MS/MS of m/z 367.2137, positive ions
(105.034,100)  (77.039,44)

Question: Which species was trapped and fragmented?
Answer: [M+H]+
Question: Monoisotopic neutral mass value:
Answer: 366.2056
Question: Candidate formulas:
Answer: C16H29F3N4S (-0.2 ppm), C21H26N4O2 (+2.3 ppm), C18H27F5N2 (-8.2 ppm); 40 CHNOPSFCl formulas within 10 ppm
Question: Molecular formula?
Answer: C21H26N4O2
Question: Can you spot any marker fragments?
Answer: 105.034 = benzoyl; 77.039 = phenyl
Question: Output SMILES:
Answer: c1ccc(C(=O)N2CCCC(C)(C(=O)Nc3cc4n(n3)CCCC4)C2)cc1
Question: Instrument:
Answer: Bruker timsTOF Pro 2
Question: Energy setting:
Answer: 60 eV
Question: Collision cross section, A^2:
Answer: 192.0
